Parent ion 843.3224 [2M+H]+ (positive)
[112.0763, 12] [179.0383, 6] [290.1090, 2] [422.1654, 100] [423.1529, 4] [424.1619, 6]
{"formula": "C22H23N5O2S", "fragments": "179.0383 C7H7N4S+, 112.0763 C6H10NO+", "smiles": "O=C(Nc1nnc(-c2ccccn2)s1)C1CCN(C(=O)CCc2ccccc2)CC1", "instrument": "Bruker timsTOF Pro 2", "collision_energy": "stepped 20/40/60 eV", "ccs": "272.8"}
